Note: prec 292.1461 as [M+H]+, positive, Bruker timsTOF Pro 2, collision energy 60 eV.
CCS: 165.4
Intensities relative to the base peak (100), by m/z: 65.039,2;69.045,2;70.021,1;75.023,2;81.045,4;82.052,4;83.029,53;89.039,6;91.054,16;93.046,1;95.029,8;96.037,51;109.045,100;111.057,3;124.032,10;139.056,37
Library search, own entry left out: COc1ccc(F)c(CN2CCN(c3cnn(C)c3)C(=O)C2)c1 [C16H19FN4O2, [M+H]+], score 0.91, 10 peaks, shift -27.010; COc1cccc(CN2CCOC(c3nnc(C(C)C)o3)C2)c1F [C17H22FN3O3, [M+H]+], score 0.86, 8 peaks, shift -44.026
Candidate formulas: C15H18FN3O2 (+1.8 ppm), C18H17N3O (+5.7 ppm), C8H15F2N9O (+7.1 ppm), C10H21N5O3S (+7.9 ppm); 18 CHNOPSFCl formulas within 10 ppm
Formula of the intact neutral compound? C15H18FN3O2
In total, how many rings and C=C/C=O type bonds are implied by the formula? 8
Structural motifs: alcohol, methoxy, secondary amine, benzene ring, pyrazole, aryl fluoride
Best-matching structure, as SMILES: Fc1ccc(OC)cc1CNC1CC(O)C1n1cccn1
Name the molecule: (1R,2R,3S)-3-{[(2-fluoro-5-methoxyphenyl)methyl]amino}-2-(1H-pyrazol-1-yl)cyclobutan-1-ol
